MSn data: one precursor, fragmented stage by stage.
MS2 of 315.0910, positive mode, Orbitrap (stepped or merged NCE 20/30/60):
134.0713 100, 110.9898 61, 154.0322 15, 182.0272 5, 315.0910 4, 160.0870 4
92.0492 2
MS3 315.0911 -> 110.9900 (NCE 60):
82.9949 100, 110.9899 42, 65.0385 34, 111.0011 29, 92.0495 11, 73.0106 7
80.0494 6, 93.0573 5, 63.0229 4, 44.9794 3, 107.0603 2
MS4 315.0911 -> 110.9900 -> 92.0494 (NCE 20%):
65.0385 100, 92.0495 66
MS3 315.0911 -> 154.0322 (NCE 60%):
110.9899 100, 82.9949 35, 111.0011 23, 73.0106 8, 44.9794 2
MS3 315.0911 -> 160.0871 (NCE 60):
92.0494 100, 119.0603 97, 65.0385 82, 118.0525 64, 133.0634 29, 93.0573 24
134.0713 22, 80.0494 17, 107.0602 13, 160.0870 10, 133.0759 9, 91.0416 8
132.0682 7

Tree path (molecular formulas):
C15H15N4O2S+ -(C10H12N4O)-> C5H3OS+
C15H15N4O2S+ -(C8H7N3O)-> C7H8NOS+
C15H15N4O2S+ -(C6H5NO2S)-> C9H10N3+
ADDUCT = [M+H]+
FORMULA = C15H14N4O2S
SMILES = CC(NC(=O)c1ccsc1)C(=O)Nc1nc2ccccc2[nH]1
NAME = N-(1H-1,3-BENZODIAZOL-2-YL)-2-[(THIOPHEN-3-YL)FORMAMIDO]PROPANAMIDE
